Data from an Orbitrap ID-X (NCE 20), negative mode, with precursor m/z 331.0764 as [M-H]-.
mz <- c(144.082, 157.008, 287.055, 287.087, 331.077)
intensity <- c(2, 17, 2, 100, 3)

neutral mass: 332.0831
candidate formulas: C16H14ClFN4O (-1.0 ppm), C16H16N2O4S (+1.8 ppm), C21H13FO3 (-3.6 ppm), C19H12F4O (+3.8 ppm), C13H15ClF2N4O2 (-4.5 ppm); 44 CHNOPSFCl formulas within 5 ppm
formula: C16H16N2O4S
groups: carboxylic acid, sulfonamide, benzene ring, pyridine
smiles: O=C(O)c1ncccc1S(=O)(=O)NC1CCc2ccccc2C1
name: 3-[(1,2,3,4-tetrahydronaphthalen-2-yl)sulfamoyl]pyridine-2-carboxylic acid
